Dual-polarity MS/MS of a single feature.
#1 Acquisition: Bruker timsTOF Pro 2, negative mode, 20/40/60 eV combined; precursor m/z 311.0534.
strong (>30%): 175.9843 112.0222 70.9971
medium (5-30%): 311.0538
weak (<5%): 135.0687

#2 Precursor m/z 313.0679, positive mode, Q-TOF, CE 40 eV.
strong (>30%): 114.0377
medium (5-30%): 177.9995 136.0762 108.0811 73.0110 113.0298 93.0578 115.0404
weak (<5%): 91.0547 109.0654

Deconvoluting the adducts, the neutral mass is 312.0607 from 311.0534 as [M-H]-; 312.0606 from 313.0679 as [M+H]+.
Empirical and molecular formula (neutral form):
C13H16N2O3S2
Fragment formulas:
from the [M-H]- precursor, 175.9843 C5H6NO2S2-; 112.0222 C5H6NS-
Top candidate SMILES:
CCc1ccc(O)c(NS(=O)(=O)c2sc(C)nc2C)c1
